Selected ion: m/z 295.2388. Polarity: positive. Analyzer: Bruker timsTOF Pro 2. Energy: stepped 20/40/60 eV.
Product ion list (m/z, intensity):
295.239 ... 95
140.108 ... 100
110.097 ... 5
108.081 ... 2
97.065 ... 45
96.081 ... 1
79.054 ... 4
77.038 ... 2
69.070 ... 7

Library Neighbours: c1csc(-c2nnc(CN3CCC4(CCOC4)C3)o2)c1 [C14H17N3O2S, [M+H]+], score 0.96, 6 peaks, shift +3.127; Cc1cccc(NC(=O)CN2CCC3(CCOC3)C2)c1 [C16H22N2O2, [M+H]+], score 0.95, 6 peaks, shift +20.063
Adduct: [M+H]+
Neutral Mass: 294.2307
Formula: C17H30N2O2
Smiles: C1CCC(CCNC(=O)CN2CCC3(CCOC3)C2)CC1
